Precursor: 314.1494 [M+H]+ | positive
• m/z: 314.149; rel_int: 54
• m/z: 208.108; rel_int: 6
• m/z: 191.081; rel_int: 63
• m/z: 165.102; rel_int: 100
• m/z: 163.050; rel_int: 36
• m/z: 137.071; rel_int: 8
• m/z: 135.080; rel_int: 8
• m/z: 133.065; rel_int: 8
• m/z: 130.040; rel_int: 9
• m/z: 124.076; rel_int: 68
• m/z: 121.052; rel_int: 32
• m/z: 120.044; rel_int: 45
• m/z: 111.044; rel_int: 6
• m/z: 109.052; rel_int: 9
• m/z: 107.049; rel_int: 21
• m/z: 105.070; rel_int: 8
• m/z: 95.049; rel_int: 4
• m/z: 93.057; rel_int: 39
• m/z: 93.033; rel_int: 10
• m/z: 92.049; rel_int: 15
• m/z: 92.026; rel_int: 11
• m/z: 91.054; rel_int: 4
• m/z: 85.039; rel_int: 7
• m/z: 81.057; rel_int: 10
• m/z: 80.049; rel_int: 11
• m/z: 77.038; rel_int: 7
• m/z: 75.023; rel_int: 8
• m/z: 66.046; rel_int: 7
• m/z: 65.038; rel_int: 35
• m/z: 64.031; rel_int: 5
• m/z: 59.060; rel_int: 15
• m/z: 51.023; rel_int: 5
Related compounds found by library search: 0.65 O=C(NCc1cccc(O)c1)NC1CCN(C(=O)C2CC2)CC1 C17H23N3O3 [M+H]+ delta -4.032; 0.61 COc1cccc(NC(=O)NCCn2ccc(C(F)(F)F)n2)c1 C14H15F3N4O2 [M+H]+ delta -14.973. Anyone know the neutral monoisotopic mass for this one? 313.1426. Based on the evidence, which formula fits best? C17H19N3O3. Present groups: methoxy; urea; benzene ring. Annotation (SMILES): CCOc1ccccc1C=NNC(=O)Nc1ccc(OC)cc1. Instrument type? Orbitrap ID-X, MSn scans merged into one pseudo-MS2. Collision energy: NCE 20/30/40/60 merged.
